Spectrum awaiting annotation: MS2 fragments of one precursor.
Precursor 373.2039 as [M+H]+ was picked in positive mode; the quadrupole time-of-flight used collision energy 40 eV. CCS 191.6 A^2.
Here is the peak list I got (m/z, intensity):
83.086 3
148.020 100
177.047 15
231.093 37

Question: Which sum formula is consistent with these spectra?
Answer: C20H25FN4O2
Question: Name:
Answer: 3-[1-(3-cyano-4-fluorobenzoyl)piperidin-4-yl]-1-cyclohexylurea
Question: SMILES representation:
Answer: N#Cc1cc(C(=O)N2CCC(NC(=O)NC3CCCCC3)CC2)ccc1F
